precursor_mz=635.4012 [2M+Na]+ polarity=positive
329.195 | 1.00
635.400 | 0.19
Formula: C16H26N4O2
Instrument: Bruker timsTOF Pro 2
Collision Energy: 20 eV
Ccs: 258.4
